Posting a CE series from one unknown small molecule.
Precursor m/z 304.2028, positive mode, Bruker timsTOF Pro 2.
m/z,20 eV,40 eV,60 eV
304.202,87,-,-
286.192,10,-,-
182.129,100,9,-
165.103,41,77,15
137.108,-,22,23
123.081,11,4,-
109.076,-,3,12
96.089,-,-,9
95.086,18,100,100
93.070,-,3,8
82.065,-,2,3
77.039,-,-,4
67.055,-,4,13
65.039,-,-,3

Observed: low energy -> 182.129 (C9H16N3O+) base peak; high energy -> 95.086 (C7H11+) base peak.
Q: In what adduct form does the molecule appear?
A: [M+H]+
Q: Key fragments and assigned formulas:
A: 286.192 C17H24N3O+, 182.129 C9H16N3O+, 165.103 C9H13N2O+, 137.108 C8H13N2+, 123.081 C8H11O+, 109.076 C6H9N2+, 95.086 C7H11+, 67.055 C5H7+
Q: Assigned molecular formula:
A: C17H25N3O2
Q: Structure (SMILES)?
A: CCc1n[nH]c(=O)c(CNC(=O)C2CC3CCC2C3)c1CC
